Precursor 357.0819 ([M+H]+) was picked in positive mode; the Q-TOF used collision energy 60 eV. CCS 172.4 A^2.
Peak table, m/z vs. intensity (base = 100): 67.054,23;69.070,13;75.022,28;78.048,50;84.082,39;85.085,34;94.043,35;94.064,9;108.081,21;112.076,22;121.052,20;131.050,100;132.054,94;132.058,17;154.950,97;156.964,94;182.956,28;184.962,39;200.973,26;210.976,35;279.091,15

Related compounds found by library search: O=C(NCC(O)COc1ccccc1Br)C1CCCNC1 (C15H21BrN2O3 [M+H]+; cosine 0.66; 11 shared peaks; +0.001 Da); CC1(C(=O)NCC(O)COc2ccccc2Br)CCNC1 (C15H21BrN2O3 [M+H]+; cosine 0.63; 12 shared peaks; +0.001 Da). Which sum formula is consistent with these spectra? C15H21BrN2O3. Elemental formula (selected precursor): C15H22BrN2O3+. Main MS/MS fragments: 184.962 C7H6BrO+; 156.964 C6H6Br+; 154.950 C6H4Br+; 131.050 C9H7O+; 78.048 C6H6+. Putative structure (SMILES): NC1CCCC1C(=O)NCC(O)COc1ccccc1Br.
